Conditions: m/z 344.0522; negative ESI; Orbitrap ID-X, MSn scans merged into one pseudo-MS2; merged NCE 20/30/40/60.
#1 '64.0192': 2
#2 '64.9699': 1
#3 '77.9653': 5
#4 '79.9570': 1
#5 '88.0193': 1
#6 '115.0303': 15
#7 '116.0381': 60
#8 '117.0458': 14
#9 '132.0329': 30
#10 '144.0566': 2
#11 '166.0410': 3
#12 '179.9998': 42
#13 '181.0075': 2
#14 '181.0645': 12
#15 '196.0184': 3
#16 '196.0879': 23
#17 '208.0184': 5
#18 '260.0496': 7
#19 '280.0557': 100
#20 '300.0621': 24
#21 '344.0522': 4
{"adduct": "[M-H]-", "neutral_mass": "345.0595", "formula": "C13H13F2N3O4S", "smiles": "O=C(O)C1CN(S(=O)(=O)c2c[nH]c3ncccc23)CCC1(F)F"}
